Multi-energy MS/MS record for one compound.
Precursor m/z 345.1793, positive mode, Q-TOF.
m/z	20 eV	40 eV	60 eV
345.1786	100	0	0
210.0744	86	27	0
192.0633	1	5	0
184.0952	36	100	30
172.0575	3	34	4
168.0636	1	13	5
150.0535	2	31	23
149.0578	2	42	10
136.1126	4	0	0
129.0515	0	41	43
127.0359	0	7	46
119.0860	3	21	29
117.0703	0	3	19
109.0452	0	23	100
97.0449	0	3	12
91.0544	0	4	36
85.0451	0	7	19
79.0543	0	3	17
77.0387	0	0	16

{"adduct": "[M+H]+", "fragments": "210.0744 C8H11F3NO2+, 184.0952 C7H13F3NO+, 168.0636 C6H9F3NO+, 150.0535 C6H7F3N+, 149.0578 C7H8F3+, 129.0515 C7H7F2+, 119.0860 C9H11+, 117.0703 C9H9+", "formula": "C17H23F3N2O2", "smiles": "Cc1cccc(CCNC(=O)N2CCC(C(O)C(F)(F)F)CC2)c1", "name": "N-[2-(3-methylphenyl)ethyl]-4-(2,2,2-trifluoro-1-hydroxyethyl)piperidine-1-carboxamide"}
